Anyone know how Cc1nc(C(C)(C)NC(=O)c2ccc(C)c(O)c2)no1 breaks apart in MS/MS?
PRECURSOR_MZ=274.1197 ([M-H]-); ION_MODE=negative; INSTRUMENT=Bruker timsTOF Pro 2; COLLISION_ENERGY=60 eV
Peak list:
{83.0249, 100}
{106.0419, 47}
{107.0498, 39}
{131.0376, 7}
{132.0452, 3}
{149.0599, 7}
{174.0582, 4}
CCS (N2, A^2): 174.4
